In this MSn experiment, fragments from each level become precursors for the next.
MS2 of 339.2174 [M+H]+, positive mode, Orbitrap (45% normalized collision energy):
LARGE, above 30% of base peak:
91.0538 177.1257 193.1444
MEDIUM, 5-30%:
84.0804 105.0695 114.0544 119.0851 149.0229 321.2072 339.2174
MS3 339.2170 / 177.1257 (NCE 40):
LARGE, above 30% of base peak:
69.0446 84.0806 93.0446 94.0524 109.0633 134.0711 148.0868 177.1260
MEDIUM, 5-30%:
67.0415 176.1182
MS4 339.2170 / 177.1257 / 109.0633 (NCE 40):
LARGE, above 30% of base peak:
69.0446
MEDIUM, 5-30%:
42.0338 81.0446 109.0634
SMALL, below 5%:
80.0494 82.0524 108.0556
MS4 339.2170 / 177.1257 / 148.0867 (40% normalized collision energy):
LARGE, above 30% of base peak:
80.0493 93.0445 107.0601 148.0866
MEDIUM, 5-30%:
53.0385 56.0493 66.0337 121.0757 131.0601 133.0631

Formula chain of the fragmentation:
C20H27N4O+, minus C10H12NO gives C10H15N3+, minus C5H8 gives C5H7N3+
C20H27N4O+, minus C10H12NO gives C10H15N3+, minus C2H5 gives C8H10N3+
1. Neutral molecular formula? C20H26N4O
2. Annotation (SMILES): CCC(C(=O)NCc1nccc(N2CCCCC2)n1)c1ccccc1
